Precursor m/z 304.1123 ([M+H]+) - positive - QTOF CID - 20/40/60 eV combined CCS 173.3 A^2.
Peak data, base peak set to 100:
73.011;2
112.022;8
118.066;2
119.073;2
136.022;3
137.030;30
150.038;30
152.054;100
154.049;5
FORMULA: C15H17N3O2S
GROUPS: amide, thiazole
SMILES: Cc1cnc(C(NC(=O)c2cc(C3CC3)on2)C2CC2)s1
